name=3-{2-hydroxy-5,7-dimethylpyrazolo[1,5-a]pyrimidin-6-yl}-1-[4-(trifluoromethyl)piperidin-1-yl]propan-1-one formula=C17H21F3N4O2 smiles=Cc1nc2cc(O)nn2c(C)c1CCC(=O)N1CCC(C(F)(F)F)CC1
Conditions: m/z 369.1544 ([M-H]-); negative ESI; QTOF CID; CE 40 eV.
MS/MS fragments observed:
mz: [112.0571, 134.0616, 154.0673, 162.0676, 174.0684, 194.0801, 216.0779, 369.1571]
RelativeIntensity: [20, 10, 34, 69, 100, 25, 37, 33]
